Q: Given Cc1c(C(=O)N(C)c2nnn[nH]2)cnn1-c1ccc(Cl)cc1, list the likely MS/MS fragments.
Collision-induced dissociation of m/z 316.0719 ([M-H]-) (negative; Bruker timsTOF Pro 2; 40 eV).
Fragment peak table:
peaks:
  - [122.0255, 8]
  - [126.0115, 67]
  - [150.0114, 23]
  - [162.9842, 8]
  - [189.0247, 8]
  - [191.0383, 100, "C10H8ClN2-"]
  - [216.0361, 4]
  - [259.0396, 10]
